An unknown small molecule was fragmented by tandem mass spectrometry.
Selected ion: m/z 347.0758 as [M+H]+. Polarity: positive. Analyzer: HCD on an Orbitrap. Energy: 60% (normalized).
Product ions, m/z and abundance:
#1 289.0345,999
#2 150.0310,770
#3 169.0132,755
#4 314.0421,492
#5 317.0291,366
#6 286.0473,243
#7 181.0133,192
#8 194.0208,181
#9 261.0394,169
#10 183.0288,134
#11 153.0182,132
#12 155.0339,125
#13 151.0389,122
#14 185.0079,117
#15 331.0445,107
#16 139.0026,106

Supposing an [M+H]+ ion, M works out to 347.0758 - 1.0073 = 346.0685 Da.
Formula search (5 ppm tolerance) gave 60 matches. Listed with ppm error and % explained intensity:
C15H16F2O5S -0.4 ppm, 100%
C17H14O8 -1.0 ppm, 100%
C12H15ClN4O6 +1.5 ppm, 100%
C11H15N4O7P +2.0 ppm, 100%
C10H14N6O6S -3.0 ppm, 100%
Candidate C17H14O8 preferred (-1.0 ppm, RDBE 11); candidates such as C15H16F2O5S achieve the same coverage only with more heteroatom kinds.
Sub-formulas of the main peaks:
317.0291 C15H9O8+, loss of C2H6
314.0421 C16H10O7+, loss of CH5O
289.0345 C14H9O7+, loss of C3H6O
286.0473 C15H10O6+, loss of C2H5O2
194.0208 C9H6O5+, loss of C8H9O3
153.0182 C7H5O4+, loss of C10H10O4; flavonoid A-ring RDA ion (1,3A+)
150.0310 C8H6O3+, loss of C9H9O5
Which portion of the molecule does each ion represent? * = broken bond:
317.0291 *Oc1c(O)ccc(O)c1-c1cc(=O)c2c(O)cc(O)c(O*)c2o1
286.0473 *c1c(O)ccc(O)c1-c1cc(=O)c2c(O)cc(O)c(*)c2o1
194.0208 *Oc1c(O)cc(O)c2c(=O)cc(*)oc12
The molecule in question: Ganhuangenin (C17H14O8), SMILES COc1c(O)ccc(O)c1-c1cc(=O)c2c(O)cc(O)c(OC)c2o1.
Chemical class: Flavonoids
